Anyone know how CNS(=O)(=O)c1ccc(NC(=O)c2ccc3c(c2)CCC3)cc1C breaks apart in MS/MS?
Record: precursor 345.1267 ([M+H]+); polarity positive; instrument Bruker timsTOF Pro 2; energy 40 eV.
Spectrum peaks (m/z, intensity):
strong (>30%): 145.0654
medium (5-30%): 117.0705 115.0548 250.1244
weak (<5%): 91.0548 135.0915
CCS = 190.6
